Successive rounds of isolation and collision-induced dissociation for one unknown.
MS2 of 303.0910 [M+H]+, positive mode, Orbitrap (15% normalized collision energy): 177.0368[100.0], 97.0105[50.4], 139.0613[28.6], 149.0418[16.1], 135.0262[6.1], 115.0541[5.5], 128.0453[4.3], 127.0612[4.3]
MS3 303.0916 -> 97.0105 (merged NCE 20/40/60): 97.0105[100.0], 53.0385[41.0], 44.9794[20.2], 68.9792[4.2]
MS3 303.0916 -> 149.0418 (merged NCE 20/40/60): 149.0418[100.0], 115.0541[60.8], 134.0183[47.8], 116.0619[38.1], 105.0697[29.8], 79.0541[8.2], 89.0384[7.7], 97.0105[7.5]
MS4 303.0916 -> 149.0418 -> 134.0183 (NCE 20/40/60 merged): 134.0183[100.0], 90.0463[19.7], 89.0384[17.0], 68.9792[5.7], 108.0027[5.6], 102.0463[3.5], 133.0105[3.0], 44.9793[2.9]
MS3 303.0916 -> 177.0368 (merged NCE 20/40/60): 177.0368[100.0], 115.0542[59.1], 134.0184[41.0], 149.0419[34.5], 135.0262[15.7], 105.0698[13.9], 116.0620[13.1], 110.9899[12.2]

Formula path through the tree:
C14H15N4O2S+ -(C9H10N4O2)-> C5H5S+
C14H15N4O2S+ -(C4H6N4O)-> C10H9OS+
Formula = C14H14N4O2S
Smiles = Cn1cc(C(=O)N(Cc2ccoc2)Cc2cccs2)nn1
